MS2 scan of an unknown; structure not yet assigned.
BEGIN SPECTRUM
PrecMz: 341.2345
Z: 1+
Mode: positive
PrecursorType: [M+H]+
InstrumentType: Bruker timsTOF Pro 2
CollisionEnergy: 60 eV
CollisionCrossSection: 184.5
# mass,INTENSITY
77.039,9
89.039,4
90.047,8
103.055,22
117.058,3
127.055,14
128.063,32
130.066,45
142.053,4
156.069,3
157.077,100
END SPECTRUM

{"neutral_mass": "340.2263", "precursor_ion": "C20H29N4O+", "fragments": "157.077 C10H9N2+; 130.066 C9H8N+; 128.063 C10H8+; 127.055 C10H7+; 103.055 C8H7+", "diagnostic_ions": "77.039 = phenyl", "formula": "C20H28N4O", "rdbe": "9", "groups": "tertiary amine, benzene ring, piperidine, morpholine, pyrazole", "smiles": "c1cnn(-c2ccc(CN3CCC(CN4CCOCC4)CC3)cc2)c1"}
